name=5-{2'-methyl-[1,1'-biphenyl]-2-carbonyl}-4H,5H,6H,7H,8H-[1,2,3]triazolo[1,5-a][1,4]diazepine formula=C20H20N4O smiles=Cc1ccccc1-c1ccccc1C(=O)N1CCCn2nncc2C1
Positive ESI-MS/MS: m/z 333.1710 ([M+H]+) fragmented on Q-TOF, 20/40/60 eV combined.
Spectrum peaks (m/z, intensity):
strong (>30%): 152.0629 [C12H8+] 165.0707 [C13H9+] 167.0863 [C13H11+] 195.0814 [C14H11O+] 333.1722 [C20H21N4O+]
weak (<5%): 151.0553 [C12H7+]
Collision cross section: 174.4
